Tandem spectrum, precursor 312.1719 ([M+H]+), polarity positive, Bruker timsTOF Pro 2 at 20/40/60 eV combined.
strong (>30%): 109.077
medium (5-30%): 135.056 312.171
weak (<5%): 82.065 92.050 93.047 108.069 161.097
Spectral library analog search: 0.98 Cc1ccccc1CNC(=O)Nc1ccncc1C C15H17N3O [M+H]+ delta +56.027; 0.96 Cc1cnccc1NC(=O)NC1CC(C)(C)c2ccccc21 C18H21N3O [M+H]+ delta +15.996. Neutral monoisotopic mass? 311.1634. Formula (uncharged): C18H21N3O2. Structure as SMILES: c1cccc(OC2CCC2)c1CNC(=O)Nc1ccncc1C. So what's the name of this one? 1-[(2-cyclobutoxyphenyl)methyl]-3-(3-methylpyridin-4-yl)urea.
